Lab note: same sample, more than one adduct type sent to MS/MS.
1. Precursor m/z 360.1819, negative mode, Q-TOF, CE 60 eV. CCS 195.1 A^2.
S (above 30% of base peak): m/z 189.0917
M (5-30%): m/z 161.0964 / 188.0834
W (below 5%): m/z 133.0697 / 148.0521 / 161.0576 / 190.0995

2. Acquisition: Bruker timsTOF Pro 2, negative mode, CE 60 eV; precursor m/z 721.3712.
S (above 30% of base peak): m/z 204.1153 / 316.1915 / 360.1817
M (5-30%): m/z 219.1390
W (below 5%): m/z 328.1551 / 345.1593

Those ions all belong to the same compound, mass 361.1892 from 360.1819 as [M-H]-; 361.1892 from 721.3712 as [2M-H]-.
Composition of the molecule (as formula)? C20H27NO5. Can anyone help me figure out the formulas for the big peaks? from the [2M-H]- precursor, 360.1817 C20H26NO5-; 316.1915 C19H26NO3-; 219.1390 C14H19O2-; 204.1153 C13H16O2-. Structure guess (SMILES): COc1ccc(C2(C(=O)N3CCC(C(=O)O)C3)CCCCC2)cc1OC. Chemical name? 1-[1-(3,4-dimethoxyphenyl)cyclohexanecarbonyl]pyrrolidine-3-carboxylic acid.
